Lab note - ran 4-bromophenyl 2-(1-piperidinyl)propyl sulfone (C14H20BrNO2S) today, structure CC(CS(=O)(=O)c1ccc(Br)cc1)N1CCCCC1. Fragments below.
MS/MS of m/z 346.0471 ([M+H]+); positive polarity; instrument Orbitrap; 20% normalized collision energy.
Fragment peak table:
30-100%: 346.0466
5-30%: 112.1114
